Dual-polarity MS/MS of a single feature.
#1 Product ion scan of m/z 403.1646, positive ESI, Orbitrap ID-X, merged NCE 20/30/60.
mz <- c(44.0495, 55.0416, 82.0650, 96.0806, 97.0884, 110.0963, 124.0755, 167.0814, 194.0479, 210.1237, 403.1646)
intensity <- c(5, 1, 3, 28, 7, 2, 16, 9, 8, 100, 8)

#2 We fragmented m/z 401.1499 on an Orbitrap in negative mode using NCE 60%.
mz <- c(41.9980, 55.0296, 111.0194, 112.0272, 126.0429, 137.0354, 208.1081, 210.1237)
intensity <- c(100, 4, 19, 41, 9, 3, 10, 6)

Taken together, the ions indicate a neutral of 402.1573 from 403.1646 as [M+H]+, 402.1572 from 401.1499 as [M-H]-.
Formula: C19H23ClN6O2
Fragments: from the [M+H]+ precursor, 210.1237 C10H16N3O2+; 194.0479 C9H9ClN3+; 167.0814 C8H11N2O2+; 124.0755 C7H10NO+; 96.0806 C6H10N+
Smiles: Cn1c(CN2CCC(C3(C)NC(=O)NC3=O)CC2)nnc1-c1ccc(Cl)cc1
